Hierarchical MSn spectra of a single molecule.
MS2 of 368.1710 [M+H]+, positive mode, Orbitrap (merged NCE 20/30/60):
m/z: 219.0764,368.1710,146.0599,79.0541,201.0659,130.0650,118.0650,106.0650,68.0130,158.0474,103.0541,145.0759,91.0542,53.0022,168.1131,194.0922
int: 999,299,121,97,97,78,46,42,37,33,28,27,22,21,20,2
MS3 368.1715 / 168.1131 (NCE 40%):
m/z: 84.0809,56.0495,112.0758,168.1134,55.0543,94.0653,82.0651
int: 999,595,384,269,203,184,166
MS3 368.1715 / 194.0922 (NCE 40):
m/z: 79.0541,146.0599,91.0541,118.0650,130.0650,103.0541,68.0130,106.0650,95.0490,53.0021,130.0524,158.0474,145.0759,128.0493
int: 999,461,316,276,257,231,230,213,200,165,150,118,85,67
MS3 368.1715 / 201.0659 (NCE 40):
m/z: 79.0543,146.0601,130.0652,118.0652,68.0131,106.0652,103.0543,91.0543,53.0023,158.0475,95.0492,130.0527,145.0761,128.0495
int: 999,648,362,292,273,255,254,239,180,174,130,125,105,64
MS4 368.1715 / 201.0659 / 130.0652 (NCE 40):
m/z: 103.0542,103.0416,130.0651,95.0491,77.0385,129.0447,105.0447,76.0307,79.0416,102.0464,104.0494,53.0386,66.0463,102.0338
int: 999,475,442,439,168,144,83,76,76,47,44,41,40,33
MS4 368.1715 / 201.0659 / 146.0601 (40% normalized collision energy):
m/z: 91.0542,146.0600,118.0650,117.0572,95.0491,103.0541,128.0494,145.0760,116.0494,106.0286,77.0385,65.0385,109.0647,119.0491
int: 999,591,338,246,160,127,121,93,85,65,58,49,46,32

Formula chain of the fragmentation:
C19H22N5O3+, minus C11H8N2O2 gives C8H14N3O+
C19H22N5O3+, minus C10H10N2O gives C9H12N3O2+
C19H22N5O3+, minus C8H13N3O gives C11H9N2O2+, minus C2HNO gives C9H8NO+
Question: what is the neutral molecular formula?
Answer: C19H21N5O3
Question: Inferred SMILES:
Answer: Cc1ccc(-n2[nH]c(C(=O)N3CCC(c4nc(C)no4)CC3)cc2=O)cc1
